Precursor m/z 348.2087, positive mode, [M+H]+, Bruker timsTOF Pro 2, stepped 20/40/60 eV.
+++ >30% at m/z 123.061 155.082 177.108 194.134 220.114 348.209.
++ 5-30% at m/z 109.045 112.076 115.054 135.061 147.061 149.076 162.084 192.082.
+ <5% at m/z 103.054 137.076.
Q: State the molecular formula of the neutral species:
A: C19H26FN3O2
Q: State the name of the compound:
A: 4-(4-fluoro-2-methylphenyl)-N-[(2-methyl-5-oxopyrrolidin-2-yl)methyl]piperidine-1-carboxamide
Q: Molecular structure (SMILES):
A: C1CC(=O)NC1(C)CNC(=O)N1CCC(c2ccc(F)cc2C)CC1
